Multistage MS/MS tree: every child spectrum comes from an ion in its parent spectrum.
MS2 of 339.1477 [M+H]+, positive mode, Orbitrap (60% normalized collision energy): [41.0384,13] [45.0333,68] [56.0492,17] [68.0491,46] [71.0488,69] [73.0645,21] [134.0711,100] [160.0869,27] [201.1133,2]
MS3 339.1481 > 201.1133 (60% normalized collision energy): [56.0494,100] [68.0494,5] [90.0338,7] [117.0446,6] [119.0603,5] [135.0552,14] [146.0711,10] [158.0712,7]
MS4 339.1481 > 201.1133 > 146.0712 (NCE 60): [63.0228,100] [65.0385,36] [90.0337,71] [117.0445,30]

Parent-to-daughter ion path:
C15H23N4O3S+ -(C4H10O3S)-> C11H13N4+ -(C3H5N)-> C8H8N3+
formula	C15H22N4O3S
smiles	COCCCS(=O)(=O)N1CCN(c2nccc(C)c2C#N)CC1
